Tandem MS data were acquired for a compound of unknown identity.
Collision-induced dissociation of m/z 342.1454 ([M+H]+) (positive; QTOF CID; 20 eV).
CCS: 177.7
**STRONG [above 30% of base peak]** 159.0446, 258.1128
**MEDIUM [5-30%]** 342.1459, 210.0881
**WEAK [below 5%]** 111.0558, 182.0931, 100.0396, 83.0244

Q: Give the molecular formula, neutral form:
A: C18H19N3O4
Q: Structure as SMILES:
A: COC1CC(c2nc(C)no2)N(C(=O)c2oc3ccccc3c2C)C1
Q: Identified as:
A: 5-[(2R,4R)-4-methoxy-1-(3-methyl-1-benzofuran-2-carbonyl)pyrrolidin-2-yl]-3-methyl-1,2,4-oxadiazole
